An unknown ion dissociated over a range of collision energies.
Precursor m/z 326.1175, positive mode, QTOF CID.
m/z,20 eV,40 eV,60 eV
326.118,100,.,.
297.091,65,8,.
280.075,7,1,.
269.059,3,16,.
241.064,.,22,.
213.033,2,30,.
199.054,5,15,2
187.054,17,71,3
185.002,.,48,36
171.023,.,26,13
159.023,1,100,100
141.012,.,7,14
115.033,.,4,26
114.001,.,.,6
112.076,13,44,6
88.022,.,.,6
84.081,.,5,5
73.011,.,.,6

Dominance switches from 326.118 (C14H20N3O4S+) to 159.023 (C5H7N2O2S+) across the collision energy range.
1. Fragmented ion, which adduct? [M+H]+
2. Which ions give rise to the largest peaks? 297.091 C13H17N2O4S+, 269.059 C11H13N2O4S+, 241.064 C10H13N2O3S+, 213.033 C8H9N2O3S+, 199.054 C8H11N2O2S+, 187.054 C7H11N2O2S+, 185.002 C6H5N2O3S+, 159.023 C5H7N2O2S+
3. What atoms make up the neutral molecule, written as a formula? C14H19N3O4S
4. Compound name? ethyl 4-methyl-2-(3-methyl-6-oxopiperidine-3-amido)-1,3-thiazole-5-carboxylate
5. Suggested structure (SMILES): CCOC(=O)c1sc(NC(=O)C2(C)CCC(=O)NC2)nc1C
